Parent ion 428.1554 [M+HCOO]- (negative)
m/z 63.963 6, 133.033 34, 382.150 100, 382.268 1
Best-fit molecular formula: C19H26FNO4S. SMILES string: O=C(CCS(=O)(=O)C1CCCC1)NC1(c2cccc(F)c2)CCOCC1. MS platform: Bruker timsTOF Pro 2. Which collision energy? 20/40/60 eV combined. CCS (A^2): 197.1.
